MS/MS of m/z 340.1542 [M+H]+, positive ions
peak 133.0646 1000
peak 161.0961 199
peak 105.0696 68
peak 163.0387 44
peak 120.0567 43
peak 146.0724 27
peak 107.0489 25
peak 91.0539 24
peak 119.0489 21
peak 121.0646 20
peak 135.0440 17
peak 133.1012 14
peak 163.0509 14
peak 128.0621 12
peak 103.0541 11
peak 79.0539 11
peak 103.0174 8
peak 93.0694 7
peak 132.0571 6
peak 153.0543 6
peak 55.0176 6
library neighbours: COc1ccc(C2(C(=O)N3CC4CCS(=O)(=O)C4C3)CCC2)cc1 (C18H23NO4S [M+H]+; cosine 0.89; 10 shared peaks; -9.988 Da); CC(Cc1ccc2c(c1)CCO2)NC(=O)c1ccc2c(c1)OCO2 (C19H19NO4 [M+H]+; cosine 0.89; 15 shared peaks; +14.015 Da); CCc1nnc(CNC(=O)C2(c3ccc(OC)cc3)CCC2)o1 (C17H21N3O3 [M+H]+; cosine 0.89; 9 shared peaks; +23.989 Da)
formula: C20H21NO4
diagnostic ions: 107.0489 = hydroxybenzyl, 91.0539 = benzyl/tropylium
smiles: COC(=O)c1ccc(C(=O)NC(C)Cc2ccc3c(c2)CCO3)cc1
instrument: Orbitrap ID-X
collision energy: NCE 60%
